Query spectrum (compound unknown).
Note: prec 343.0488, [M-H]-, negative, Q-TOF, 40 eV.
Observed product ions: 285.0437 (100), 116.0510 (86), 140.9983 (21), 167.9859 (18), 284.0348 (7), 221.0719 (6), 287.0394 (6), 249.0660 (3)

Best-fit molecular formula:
C17H13ClN2O4
Suggested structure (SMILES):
N#CCc1ccc(C(=O)Nc2ccc(OCC(=O)O)c(Cl)c2)cc1
Exam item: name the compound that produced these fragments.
2-{2-chloro-4-[4-(cyanomethyl)benzamido]phenoxy}acetic acid
